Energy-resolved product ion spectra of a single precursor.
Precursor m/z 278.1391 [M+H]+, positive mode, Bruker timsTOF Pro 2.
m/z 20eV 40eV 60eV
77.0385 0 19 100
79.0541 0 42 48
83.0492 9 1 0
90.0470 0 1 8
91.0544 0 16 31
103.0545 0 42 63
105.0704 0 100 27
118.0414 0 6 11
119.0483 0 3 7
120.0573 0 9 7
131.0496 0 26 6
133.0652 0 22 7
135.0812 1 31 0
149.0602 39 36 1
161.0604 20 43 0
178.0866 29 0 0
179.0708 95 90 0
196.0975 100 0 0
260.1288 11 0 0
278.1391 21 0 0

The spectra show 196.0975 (C10H14NO3+) as the strongest signal at low energy, with 77.0385 (C6H5+) taking its place at high energy.
List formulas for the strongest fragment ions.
260.1288 C15H18NO3+; 196.0975 C10H14NO3+; 179.0708 C10H11O3+; 178.0866 C10H12NO2+; 161.0604 C10H9O2+; 149.0602 C9H9O2+; 135.0812 C9H11O+; 133.0652 C9H9O+
Neutral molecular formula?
C15H19NO4
Write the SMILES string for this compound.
COc1cc(C(=O)O)ccc1CCNC(=O)C1CCC1
Any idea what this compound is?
4-[2-(cyclobutylformamido)ethyl]-3-methoxybenzoic acid
